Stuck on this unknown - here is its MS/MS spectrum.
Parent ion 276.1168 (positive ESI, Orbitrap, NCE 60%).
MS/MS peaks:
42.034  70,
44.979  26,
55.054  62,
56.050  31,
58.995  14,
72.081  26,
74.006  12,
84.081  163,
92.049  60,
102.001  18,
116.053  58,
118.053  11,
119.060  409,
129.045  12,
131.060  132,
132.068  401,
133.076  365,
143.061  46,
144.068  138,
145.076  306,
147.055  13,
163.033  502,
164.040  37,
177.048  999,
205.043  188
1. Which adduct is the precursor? [M+H]+
2. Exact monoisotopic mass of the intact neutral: 275.1092
3. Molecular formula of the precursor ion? C14H18N3OS+
4. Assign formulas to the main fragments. 177.048 C9H9N2S+; 163.033 C8H7N2S+; 133.076 C8H9N2+; 132.068 C8H8N2+; 119.060 C7H7N2+
5. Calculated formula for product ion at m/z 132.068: C8H8N2+
6. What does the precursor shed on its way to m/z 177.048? C5H9NO
7. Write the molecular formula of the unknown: C14H17N3OS
8. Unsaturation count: 8
9. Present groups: amide, thioether, benzene ring, imidazole
10. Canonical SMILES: O=C(CSc1nc2ccccc2n1C)N1CC(C)C1
